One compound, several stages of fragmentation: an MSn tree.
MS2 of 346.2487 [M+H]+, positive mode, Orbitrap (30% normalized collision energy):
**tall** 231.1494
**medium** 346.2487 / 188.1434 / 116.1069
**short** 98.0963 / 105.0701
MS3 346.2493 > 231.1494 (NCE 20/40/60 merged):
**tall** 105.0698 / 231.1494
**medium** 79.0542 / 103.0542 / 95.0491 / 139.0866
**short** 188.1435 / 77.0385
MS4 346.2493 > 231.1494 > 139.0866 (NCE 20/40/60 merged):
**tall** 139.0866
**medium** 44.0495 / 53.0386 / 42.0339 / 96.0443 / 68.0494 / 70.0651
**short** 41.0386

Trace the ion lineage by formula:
C20H32N3O2+ -(C6H13NO)-> C14H19N2O+ -(C7H8)-> C7H11N2O+
formula	C20H31N3O2
smiles	CC1(O)CCCN(C(=O)NC2CCN(CCc3ccccc3)CC2)C1
